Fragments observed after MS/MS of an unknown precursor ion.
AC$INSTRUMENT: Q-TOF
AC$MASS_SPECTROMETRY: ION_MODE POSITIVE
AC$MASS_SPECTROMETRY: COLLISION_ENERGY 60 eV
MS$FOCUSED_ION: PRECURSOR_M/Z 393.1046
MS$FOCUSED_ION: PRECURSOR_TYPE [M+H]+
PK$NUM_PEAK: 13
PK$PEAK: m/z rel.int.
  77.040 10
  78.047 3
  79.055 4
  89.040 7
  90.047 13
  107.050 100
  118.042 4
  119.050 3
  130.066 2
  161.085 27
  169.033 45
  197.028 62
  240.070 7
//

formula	C19H21ClN2O3S
smiles	Cc1ccc(S(C)(=O)=O)cc1C(=O)N1CCNCC1c1cccc(Cl)c1
